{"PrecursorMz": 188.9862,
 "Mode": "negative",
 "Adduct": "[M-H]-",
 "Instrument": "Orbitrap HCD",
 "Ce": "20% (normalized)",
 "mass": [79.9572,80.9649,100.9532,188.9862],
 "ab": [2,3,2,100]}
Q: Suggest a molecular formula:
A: C6H6O5S
Q: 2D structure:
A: Oc1ccc(O)cc1S(=O)(=O)O
Q: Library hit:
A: 2,5-Dihydroxybenzenesulfonic Acid
